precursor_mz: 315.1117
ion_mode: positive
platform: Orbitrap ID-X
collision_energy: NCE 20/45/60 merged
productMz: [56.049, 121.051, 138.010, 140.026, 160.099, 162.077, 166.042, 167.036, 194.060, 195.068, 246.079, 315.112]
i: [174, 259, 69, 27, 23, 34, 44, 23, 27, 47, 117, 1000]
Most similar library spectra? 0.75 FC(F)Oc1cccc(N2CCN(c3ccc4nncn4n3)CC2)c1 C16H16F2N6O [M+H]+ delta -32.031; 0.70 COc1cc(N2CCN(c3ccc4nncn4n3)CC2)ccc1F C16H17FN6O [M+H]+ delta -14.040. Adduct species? [M+H]+. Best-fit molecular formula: C15H15ClN6. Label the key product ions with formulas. 195.068 C10H12ClN2+, 166.042 C9H9ClN+, 162.077 C7H8N5+, 138.010 C7H5ClN+, 121.051 C5H5N4+, 56.049 C3H6N+. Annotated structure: Clc1ccc(N2CCN(c3ccc4nncn4n3)CC2)cc1.
